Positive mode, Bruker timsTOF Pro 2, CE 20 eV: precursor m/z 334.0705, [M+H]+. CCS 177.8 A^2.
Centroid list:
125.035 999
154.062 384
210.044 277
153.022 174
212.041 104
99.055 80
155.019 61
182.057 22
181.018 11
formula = C14H12ClN5O3
smiles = Cc1cc(NC(=O)NCc2nc(-c3ccc(Cl)cc3)no2)no1
